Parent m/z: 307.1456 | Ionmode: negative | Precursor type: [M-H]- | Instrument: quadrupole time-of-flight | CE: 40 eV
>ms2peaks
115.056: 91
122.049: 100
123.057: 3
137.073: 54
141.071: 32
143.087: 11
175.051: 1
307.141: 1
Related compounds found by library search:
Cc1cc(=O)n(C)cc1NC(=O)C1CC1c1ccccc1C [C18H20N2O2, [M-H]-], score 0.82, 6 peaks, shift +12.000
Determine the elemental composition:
C19H20N2O2
Which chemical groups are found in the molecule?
amide, benzene ring, pyridine
Putative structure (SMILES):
Cc1cc(=O)n(C)cc1NC(=O)C1CC12CCc1ccccc12
Proper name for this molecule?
N-(1,4-dimethyl-6-oxo-1,6-dihydropyridin-3-yl)-2',3'-dihydrospiro[cyclopropane-1,1'-indene]-3-carboxamide
